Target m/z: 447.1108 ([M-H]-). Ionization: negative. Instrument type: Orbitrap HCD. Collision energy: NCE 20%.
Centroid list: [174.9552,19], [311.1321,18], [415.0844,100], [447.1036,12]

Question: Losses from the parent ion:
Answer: CH4O (methanol) to 415.0844
Question: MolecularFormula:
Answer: C23H17FN4O5
Question: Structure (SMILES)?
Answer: COC(=O)Nc1cc(NC(=O)c2ccc3c(=O)n(-c4ccccc4)c(=O)[nH]c3c2)ccc1F
